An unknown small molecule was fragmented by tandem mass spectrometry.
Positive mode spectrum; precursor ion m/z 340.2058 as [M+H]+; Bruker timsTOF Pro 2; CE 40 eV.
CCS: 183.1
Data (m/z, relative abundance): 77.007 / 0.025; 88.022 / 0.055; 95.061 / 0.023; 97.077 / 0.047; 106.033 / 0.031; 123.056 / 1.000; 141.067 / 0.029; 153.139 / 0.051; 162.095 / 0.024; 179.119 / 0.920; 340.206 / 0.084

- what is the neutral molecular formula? C17H29N3O2S
- SMILES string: CCc1c(C(=O)N2CCS(=O)C(C)(C)CC2)cnn1CC(C)C
